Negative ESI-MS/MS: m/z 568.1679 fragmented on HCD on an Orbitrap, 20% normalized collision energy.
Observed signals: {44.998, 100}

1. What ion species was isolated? [M+HCOO]-
2. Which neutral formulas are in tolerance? C21H29F3N3O7P (+0.3 ppm), C21H30FNO13 (-0.8 ppm), C28H27ClF5NO (-0.8 ppm); 208 CHNOPSFCl formulas within 5 ppm
3. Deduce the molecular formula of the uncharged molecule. C28H27ClF5NO
4. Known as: Penfluridol
5. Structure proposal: OC1(c2ccc(Cl)c(C(F)(F)F)c2)CCN(CCCC(c2ccc(F)cc2)c2ccc(F)cc2)CC1
